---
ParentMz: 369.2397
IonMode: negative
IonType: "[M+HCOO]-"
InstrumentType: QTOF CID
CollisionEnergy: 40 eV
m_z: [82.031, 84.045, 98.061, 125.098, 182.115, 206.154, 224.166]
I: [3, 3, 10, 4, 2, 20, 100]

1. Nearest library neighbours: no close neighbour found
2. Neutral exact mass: 324.2413
3. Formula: C18H32N2O3
4. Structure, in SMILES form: CC(CC(=O)NCC1(O)CCCC(C)(C)C1)N1CCCCC1=O
